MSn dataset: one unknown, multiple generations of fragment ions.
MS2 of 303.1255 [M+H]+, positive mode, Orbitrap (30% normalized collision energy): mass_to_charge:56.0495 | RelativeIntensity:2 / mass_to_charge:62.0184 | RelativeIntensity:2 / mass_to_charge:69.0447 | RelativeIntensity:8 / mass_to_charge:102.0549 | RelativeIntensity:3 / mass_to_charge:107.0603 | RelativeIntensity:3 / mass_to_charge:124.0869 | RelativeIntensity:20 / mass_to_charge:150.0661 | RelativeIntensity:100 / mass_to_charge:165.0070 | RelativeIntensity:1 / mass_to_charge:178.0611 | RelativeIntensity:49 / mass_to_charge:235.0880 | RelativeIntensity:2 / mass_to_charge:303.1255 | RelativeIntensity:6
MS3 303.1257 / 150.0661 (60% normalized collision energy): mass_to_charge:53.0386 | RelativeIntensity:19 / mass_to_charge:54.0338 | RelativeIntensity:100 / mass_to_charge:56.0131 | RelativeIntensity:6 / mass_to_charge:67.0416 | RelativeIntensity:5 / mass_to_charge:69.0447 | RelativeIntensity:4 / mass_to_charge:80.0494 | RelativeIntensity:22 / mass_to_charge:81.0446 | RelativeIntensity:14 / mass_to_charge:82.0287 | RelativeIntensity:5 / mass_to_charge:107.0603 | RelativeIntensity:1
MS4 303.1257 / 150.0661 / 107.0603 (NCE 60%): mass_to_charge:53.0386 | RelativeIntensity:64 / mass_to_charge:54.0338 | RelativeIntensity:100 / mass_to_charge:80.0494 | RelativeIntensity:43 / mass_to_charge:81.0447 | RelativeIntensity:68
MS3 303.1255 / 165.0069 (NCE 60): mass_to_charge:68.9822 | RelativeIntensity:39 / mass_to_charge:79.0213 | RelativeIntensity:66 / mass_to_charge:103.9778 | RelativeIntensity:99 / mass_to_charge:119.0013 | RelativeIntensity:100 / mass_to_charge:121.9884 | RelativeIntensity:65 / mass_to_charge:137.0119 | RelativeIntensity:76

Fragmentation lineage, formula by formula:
C15H16FN4O2+, minus C8H8FNO gives C7H8N3O+, minus CHNO gives C6H7N2+
1. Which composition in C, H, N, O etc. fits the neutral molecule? C15H15FN4O2
2. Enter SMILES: Cc1ccc(F)c(N2C(=O)NC(C)(Cn3cccn3)C2=O)c1
